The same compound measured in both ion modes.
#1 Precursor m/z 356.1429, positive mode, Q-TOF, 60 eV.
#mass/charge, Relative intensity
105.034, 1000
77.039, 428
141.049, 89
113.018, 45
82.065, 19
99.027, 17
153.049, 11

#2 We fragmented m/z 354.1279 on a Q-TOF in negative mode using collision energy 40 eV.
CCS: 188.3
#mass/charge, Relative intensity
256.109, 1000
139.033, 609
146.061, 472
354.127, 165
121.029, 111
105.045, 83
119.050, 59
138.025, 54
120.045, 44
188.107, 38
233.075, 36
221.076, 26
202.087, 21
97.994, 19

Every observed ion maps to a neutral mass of 355.1356 from 356.1429 as [M+H]+, 355.1352 from 354.1279 as [M-H]-.
{"formula": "C19H21N3O2S", "fragments": "from the [M-H]- precursor, 146.061 C9H8NO-; 139.033 C6H7N2S-; 121.029 C7H5O2-; 119.050 C8H7O-; 105.045 C6H5N2-", "smiles": "O=C(Nc1nc(C2CC2)cs1)C1CCCN(C(=O)c2ccccc2)C1", "name": "1-benzoyl-N-(4-cyclopropyl-1,3-thiazol-2-yl)piperidine-3-carboxamide"}
